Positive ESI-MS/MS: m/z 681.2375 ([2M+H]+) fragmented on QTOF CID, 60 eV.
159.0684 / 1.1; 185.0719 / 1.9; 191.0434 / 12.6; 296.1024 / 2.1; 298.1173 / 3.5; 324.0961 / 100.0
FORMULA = C15H15F3N4O2
PRECURSOR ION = C30H31F6N8O4+
SMILES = Cc1ccc(C(N)=O)cc1NC(=O)c1cnn(CCC(F)(F)F)c1
NAME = N-(5-carbamoyl-2-methylphenyl)-1-(3,3,3-trifluoropropyl)-1H-pyrazole-4-carboxamide
